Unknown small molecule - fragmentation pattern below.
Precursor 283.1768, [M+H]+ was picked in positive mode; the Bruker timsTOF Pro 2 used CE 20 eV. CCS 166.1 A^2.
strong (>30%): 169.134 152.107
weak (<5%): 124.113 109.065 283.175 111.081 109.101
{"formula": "C13H22N4O3", "smiles": "COCc1noc(C(C)NC2CCCCC2C(N)=O)n1"}
